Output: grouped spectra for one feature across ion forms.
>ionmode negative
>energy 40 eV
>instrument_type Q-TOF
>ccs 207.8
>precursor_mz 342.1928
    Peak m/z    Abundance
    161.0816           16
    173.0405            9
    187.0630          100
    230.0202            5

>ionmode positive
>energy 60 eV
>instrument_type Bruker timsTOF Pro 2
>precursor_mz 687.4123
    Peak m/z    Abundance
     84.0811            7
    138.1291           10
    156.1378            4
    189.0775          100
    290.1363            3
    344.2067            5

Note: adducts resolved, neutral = 343.2001 from 342.1928 as [M-H]-; 343.2025 from 687.4123 as [2M+H]+.
Formula	C18H25N5O2
Fragments	from the [2M+H]+ precursor, 344.2067 C18H26N5O2+, 189.0775 C9H9N4O+, 156.1378 C9H18NO+, 138.1291 C9H16N+, 84.0811 C5H10N+
Smiles	c1(NC(=O)N2CCC(OC3CCC3)CC2)cnc2c(c1)c(C)nn2C
